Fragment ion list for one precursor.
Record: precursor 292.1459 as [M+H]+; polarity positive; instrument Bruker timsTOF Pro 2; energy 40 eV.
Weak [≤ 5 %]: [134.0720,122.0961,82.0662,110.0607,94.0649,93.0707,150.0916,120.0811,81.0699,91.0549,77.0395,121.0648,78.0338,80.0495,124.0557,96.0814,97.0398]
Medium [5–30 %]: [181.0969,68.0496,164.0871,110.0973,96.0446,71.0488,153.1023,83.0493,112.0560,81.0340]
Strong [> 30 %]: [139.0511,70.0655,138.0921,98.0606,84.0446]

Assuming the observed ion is [M+H]+, M is 292.1459 - 1.0073 = 291.1386 Da.
formula_candidates=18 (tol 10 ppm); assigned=C15H18FN3O2; error=+1.1 ppm; rdbe=8
Diagnostic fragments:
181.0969 C9H13N2O2+, loss of C6H6FN
164.0871 C10H11FN+, loss of C5H8N2O2
139.0511 C6H7N2O2+, loss of C9H12FN
98.0606 C5H8NO+, loss of C10H11FN2O
96.0446 C5H6NO+, loss of C10H13FN2O
84.0446 C4H6NO+, loss of C11H13FN2O
71.0488 C4H7O+, loss of C11H12FN3O
70.0655 C4H8N+, loss of C11H11FN2O2
68.0496 C4H6N+, loss of C11H13FN2O2
Observed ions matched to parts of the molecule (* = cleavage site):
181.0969 *CCCC(NC(=O)NCC=C)C(*)=O
98.0606 *C1CCCN(*)C1=O
96.0446 *C1CCCN(*)C1=O
84.0446 *C(=O)NCC=C
Best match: C=CCNC(=O)NC1CCCN(c2cccc(F)c2)C1=O [C15H18FN3O2]
